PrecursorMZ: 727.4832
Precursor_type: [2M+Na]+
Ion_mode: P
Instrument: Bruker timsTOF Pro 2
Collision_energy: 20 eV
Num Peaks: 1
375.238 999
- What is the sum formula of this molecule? C18H32N4O3
- Hydrogen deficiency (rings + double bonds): 5
